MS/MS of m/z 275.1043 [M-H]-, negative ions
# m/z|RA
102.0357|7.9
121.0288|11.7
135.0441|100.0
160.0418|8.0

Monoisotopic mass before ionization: 276.1110. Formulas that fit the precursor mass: C14H16N2O4 (+2.1 ppm), C12H18F2N2OS (+2.8 ppm), C17H15F3 (-3.7 ppm); 24 CHNOPSFCl formulas within 10 ppm. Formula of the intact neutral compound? C14H16N2O4. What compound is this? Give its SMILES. COC(=O)c1cccc(C(=O)NC2CC(=O)N(C)C2)c1. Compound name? methyl 3-[(1-methyl-5-oxopyrrolidin-3-yl)carbamoyl]benzoate. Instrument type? Bruker timsTOF Pro 2. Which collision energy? 40 eV. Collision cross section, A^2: 170.5.
